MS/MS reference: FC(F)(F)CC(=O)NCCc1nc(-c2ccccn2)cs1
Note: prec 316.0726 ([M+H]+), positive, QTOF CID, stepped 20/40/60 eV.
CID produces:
  picco 92.0503: 50
  picco 136.0223: 461
  picco 189.0490: 999
  picco 296.0674: 210 <C13H12F2N3OS+>
  picco 316.0736: 605 <C13H13F3N3OS+>
Collision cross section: 156.9
